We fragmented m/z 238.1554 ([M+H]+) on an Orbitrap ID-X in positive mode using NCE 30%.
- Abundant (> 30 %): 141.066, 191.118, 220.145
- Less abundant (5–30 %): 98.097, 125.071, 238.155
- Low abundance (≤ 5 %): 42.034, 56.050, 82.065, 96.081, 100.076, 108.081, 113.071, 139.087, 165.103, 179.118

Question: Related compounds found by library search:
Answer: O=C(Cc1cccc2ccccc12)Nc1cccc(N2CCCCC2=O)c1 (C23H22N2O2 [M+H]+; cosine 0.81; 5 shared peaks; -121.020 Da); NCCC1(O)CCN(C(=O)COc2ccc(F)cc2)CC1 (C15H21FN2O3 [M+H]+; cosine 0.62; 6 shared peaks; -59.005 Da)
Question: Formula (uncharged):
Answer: C12H19N3O2
Question: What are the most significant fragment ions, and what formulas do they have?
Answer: 220.145 C12H18N3O+, 191.118 C11H15N2O+, 141.066 C6H9N2O2+
Question: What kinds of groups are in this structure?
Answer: alcohol, secondary amine, piperidine, pyrazole
Question: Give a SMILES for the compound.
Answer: CCn1cc2c(n1)C(O)CC1(CCNCC1)O2
